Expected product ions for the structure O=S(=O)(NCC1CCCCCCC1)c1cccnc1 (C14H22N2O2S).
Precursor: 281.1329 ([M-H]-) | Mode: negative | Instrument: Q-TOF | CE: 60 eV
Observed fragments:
63.9629; 5 = O2S-
64.9707; 4 = HO2S-
78.0359; 100 = C5H4N-
94.0302; 2
141.9974; 30 = C5H4NO2S-
Ion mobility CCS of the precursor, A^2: 170.4
